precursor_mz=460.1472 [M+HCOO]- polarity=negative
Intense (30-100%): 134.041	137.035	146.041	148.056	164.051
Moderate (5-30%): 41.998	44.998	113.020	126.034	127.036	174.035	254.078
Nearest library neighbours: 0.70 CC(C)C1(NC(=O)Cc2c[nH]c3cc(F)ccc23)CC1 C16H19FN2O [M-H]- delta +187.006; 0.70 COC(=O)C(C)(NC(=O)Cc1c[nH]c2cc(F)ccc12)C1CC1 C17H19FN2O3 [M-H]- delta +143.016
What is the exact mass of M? 415.1508
Which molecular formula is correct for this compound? C22H20F3N3O2
Precursor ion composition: C23H21F3N3O4-
Diagnostic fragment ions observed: 41.998 = cyanate
Tentative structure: O=C(Cc1c[nH]c2ccc(F)cc12)NC1CCCN(Cc2ccc(F)cc2F)C1=O
MS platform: Orbitrap ID-X
Collision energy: NCE 60
